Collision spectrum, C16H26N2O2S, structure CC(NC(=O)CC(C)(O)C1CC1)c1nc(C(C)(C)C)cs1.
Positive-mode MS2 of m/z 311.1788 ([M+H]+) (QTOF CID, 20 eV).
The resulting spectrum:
   Ion m/z     Height Annotation
--------------------------------
    81.070         39      C6H9+
   109.065        244     C7H9O+
   126.092         76   C7H12NO+
   168.084        493   C9H14NS+
   170.081         26
   177.063         91
   185.110         43  C9H17N2S+
   203.042         55
   211.090        146 C10H15N2OS+
   293.169       1000 C16H25N2OS+
   311.179         51 C16H27N2O2S+
CCS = 175.2
